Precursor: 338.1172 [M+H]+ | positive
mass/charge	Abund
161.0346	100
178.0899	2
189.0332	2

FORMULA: C15H19N3O4S
FRAGMENTS: 161.0346 C8H5N2O2+
GROUPS: amide, sulfone, benzene ring, imidazole
SMILES: CS(=O)(=O)C1CCCN(C(=O)c2ccc3[nH]c(=O)[nH]c3c2)CC1
INSTRUMENT: Orbitrap ID-X
COLLISION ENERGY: 30% (normalized)
